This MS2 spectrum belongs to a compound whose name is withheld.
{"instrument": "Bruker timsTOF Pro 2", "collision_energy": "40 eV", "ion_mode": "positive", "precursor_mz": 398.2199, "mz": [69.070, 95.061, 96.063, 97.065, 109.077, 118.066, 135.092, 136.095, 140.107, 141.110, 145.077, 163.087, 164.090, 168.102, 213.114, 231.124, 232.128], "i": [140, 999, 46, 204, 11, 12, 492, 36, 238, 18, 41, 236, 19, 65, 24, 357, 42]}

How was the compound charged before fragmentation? [M+H]+. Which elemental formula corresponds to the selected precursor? C21H28N5O3+. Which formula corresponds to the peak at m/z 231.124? C12H15N4O+. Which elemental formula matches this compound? C21H27N5O3. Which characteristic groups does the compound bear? amide, benzene ring, pyrazole. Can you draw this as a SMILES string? CC(NC(=O)C1CCCC1)C(=O)Nc1cccc(NC(=O)C(C)n2cccn2)c1.
